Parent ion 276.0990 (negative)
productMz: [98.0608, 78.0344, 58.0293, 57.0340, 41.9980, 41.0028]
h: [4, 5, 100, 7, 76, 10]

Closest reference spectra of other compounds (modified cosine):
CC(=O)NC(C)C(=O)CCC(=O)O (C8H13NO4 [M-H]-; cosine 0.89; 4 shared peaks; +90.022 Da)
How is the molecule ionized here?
[M-H]-
Give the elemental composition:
C13H15N3O4
Major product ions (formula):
78.0344 C5H4N-; 58.0293 C2H4NO-; 57.0340 C3H5O-; 41.9980 CNO-; 41.0028 C2HO-
Do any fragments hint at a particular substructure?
41.9980 = cyanate
What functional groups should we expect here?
carboxylic acid; amide; pyridine; pyrrolidine
Structure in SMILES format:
CC(=O)NC1CCN(C(=O)c2ccc(C(=O)O)nc2)C1
Which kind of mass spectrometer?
Orbitrap ID-X
Which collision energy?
NCE 60%
